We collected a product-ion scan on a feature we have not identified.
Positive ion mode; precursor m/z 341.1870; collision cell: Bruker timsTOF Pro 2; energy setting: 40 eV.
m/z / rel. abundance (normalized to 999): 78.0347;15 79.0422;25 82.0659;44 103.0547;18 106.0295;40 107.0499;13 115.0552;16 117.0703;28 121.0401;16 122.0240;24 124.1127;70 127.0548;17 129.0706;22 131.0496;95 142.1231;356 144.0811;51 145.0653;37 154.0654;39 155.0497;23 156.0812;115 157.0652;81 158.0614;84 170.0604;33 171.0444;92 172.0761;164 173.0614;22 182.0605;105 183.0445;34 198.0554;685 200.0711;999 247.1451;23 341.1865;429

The [M+H]+ assignment implies a neutral mass of 341.1870 - 1.0073 = 340.1797 Da.
41 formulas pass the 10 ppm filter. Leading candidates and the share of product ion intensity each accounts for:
C11H26FN6O3P +2.7 ppm, 79%
C20H24N2O3 +3.0 ppm, 93%
C11H29N6O2PS -3.8 ppm, 46%
C10H22F2N8O3 +4.2 ppm, 86%
C15H25ClN6O +5.5 ppm, 55%
Fragment-based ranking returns C20H24N2O3; error = +3.0 ppm, RDBE = 10.
Identify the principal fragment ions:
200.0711 C12H10NO2+, loss of C8H15NO
198.0554 C12H8NO2+, loss of C8H17NO
172.0761 C11H10NO+, loss of C9H15NO2
156.0812 C11H10N+, loss of C9H15NO3
142.1231 C8H16NO+, loss of C12H9NO2
Putative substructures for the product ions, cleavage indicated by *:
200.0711 *C(=O)c1cnccc1Oc1ccccc1
198.0554 *C(=O)c1cnccc1Oc1ccccc1
172.0761 *c1cnccc1Oc1ccccc1
142.1231 *N1CCC(C(C)CO)CC1
The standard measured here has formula C20H24N2O3 and structure CC(CO)C1CCN(C(=O)c2cnccc2Oc2ccccc2)CC1.
